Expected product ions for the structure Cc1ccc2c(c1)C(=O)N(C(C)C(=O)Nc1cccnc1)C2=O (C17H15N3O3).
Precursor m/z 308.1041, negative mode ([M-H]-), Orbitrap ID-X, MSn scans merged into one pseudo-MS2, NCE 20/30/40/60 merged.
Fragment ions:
INTENSE, over 30%:
41.9984 [CNO-] 160.0402 [C9H6NO2-]
MODERATE, 5 to 30%:
173.0481 [C10H7NO2-] 308.1035 [C17H14N3O3-]
